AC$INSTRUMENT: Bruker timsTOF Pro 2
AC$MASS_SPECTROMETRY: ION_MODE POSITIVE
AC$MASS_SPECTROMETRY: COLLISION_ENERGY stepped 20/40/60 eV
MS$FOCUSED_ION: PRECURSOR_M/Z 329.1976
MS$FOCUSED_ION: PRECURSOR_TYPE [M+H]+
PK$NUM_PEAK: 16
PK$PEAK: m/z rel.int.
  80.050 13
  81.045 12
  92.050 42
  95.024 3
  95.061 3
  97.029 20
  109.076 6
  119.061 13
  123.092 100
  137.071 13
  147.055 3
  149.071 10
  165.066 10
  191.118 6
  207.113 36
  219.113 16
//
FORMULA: C18H24N4O2
SMILES: CC(C)n1cc(C2OCCC2C(=O)N(C)Cc2ccccn2)cn1
